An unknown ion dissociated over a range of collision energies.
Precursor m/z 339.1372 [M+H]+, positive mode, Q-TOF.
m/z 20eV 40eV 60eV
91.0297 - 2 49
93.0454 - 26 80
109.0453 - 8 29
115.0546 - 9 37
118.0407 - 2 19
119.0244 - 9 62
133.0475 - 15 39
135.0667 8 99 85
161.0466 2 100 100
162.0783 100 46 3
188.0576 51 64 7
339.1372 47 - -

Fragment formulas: 188.0576 C8H6N5O+, 119.0244 C6H3N2O+, 115.0546 C9H7+, 109.0453 C7H6F+
Formula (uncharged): C17H15FN6O
Best-matching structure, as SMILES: c1cc(F)ccc1C1CC1NC(=O)Nc1cccnc1-n1cncn1
Name: 3-[(1R,2S)-2-(4-fluorophenyl)cyclopropyl]-1-[2-(1H-1,2,4-triazol-1-yl)pyridin-3-yl]urea
